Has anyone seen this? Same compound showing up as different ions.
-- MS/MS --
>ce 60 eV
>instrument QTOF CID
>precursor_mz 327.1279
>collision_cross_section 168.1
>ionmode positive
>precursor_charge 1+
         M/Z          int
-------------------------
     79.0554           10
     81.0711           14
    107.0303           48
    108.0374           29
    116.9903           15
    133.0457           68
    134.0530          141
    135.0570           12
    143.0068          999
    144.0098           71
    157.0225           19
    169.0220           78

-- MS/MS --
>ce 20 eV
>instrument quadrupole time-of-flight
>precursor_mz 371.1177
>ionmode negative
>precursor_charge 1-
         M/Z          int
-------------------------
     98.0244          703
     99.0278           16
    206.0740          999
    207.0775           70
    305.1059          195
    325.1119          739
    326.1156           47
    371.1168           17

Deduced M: 326.1206 from 327.1279 as [M+H]+; 326.1195 from 371.1177 as [M+HCOO]-.
1. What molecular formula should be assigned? C16H20ClFN2O2
2. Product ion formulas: from the [M+HCOO]- precursor, 325.1119 C16H19ClFN2O2-, 305.1059 C16H18ClN2O2-, 206.0740 C12H13ClN-, 98.0244 C4H4NO2-
3. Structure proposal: CC(=O)NCC(=O)NCC1(c2cccc(Cl)c2F)CCCC1
